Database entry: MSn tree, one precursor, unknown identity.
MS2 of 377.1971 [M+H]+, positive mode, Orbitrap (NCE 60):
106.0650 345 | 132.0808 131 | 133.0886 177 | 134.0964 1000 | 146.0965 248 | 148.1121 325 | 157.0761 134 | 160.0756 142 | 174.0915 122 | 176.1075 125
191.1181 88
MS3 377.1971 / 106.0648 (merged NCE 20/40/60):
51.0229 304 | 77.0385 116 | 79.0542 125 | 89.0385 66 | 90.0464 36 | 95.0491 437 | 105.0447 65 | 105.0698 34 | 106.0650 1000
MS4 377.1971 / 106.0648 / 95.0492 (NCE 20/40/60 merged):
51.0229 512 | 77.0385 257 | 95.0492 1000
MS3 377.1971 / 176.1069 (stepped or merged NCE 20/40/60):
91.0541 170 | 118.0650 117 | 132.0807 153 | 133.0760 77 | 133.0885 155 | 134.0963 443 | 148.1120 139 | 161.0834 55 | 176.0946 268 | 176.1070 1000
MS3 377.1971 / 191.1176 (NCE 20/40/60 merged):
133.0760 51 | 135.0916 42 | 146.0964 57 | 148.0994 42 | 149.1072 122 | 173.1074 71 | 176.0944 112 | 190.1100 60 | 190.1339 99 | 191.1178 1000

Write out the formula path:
C22H25N4O2+, minus C15H17N3O2 gives C7H8N+
Top-ranked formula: C22H24N4O2
Molecular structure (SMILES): CN(C)c1cccc(CCc2nc(C3CC(=O)N(c4ccccc4)C3)no2)c1
